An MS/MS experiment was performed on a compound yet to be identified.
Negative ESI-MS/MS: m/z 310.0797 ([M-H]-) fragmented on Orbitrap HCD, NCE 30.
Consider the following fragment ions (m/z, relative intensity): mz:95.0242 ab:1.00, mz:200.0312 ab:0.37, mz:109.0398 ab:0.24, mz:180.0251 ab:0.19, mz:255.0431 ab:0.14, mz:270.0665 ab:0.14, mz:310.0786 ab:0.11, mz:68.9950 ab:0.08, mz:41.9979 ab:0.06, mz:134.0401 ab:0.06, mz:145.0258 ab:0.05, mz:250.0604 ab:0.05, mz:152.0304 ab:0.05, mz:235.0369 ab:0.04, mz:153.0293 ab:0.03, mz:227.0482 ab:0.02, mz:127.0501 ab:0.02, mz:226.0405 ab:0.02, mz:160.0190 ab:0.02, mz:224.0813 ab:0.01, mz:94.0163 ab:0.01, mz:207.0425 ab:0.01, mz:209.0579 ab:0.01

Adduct [M-H]- -> M = 310.0797 + 1.0073 = 311.0870 Da
Searched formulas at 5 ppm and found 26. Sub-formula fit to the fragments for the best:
C11H13N5O6 +1.3 ppm, 75%
C14H12F3N3O2 -3.8 ppm, 84%
C9H18N3O7P -4.1 ppm, 77%
Unlike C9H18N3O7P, C14H12F3N3O2 can explain m/z 68.9950, namely as CF3-.
Formula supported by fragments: C14H12F3N3O2, -3.8 ppm, RDBE 9.
Explaining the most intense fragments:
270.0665 C14H9FN3O2-, loss of F2H2
255.0431 C13H6FN3O2-, loss of CH5F2
109.0398 C5H5N2O-, loss of C9H6F3NO
95.0242 C4H3N2O-, loss of C10H8F3NO
68.9950 CF3-, loss of C13H11N3O2
Explained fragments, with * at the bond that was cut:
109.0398 *c1cnc(OC)nc1
95.0242 *Oc1ncc(*)cn1
68.9950 *C(F)(F)F
Verdict: 2-METHOXY-N-{[2-(TRIFLUOROMETHYL)PHENYL]METHYL}PYRIMIDINE-5-CARBOXAMIDE, formula C14H12F3N3O2, SMILES c1(C(F)(F)F)ccccc1CNC(=O)c1cnc(OC)nc1.
